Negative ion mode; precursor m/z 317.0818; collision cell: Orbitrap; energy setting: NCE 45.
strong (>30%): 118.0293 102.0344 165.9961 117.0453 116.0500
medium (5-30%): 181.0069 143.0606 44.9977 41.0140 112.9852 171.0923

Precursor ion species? [M-H]-. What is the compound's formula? C13H14N6O2S. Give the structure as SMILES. N#Cc1ccc(S(=O)(=O)NC2CCc3nnnn3CC2)cc1.
